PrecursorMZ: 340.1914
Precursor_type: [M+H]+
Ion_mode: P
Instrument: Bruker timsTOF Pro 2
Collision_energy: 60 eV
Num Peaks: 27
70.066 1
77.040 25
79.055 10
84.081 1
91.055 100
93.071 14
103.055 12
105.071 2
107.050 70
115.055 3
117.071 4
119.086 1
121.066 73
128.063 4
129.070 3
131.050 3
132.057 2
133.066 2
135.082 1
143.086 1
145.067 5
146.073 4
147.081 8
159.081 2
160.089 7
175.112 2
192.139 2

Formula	C21H25NO3
Name	3-(2-hydroxyphenyl)-1-{2-[(2-methoxyphenyl)methyl]pyrrolidin-1-yl}propan-1-one
Smiles	COc1ccccc1CC1CCCN1C(=O)CCc1ccccc1O
